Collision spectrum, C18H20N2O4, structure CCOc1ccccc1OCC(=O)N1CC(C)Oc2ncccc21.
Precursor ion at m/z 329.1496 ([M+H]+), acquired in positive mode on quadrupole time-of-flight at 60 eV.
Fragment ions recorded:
strong (>30%): 77.039 [C6H5+] 95.037 [C5H5NO+]
medium (5-30%): 67.042 [C4H5N+] 80.050 [C5H6N+] 91.055 [C7H7+] 93.034 [C6H5O+] 93.045 [C5H5N2+] 94.029 [C5H4NO+] 103.029 [C6H3N2+] 110.048 [C5H6N2O+] 120.045 [C7H6NO+] 121.029 [C7H5O2+] 121.040 [C6H5N2O+] 122.038 [C7H6O2+] 122.061 [C7H8NO+] 133.076 [C8H9N2+] 147.056 [C8H7N2O+] 149.071 [C8H9N2O+] 163.087 [C9H11N2O+]
